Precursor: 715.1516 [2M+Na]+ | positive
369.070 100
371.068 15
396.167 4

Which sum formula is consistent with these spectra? C17H18N2O2S2. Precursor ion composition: C34H36N4NaO4S4+. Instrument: Bruker timsTOF Pro 2. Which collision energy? 20 eV. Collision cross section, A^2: 256.7.
